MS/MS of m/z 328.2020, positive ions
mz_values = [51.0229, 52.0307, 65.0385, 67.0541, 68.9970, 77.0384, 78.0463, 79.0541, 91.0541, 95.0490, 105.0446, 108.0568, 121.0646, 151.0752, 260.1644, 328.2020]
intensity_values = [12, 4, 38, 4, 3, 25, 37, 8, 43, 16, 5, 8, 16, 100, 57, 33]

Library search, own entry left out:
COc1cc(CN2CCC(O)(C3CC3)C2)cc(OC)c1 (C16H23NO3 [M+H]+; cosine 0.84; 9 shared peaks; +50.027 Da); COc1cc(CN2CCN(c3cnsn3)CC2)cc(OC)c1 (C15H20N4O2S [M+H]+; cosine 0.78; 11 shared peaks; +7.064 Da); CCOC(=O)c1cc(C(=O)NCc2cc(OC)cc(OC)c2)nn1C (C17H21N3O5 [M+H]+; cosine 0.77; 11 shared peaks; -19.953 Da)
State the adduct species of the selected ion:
[M+H]+
Exact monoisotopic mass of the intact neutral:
327.1947
Elemental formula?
C19H25N3O2
MS2 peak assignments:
260.1644 C16H22NO2+, 151.0752 C9H11O2+, 91.0541 C7H7+
SMILES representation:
COc1cc(CN2C3CCC2CC(n2cccn2)C3)cc(OC)c1
MS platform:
Orbitrap ID-X, MSn scans merged into one pseudo-MS2
Collision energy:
NCE 20/30/40/60 merged
